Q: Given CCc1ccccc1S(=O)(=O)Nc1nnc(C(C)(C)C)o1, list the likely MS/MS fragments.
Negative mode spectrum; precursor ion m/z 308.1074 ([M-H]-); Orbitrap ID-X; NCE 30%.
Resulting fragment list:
+ (0-5%): 178.0446 | ++ (5-30%): 139.0754 | +++ (30-100%): 169.0332 / 209.0392 / 308.1076
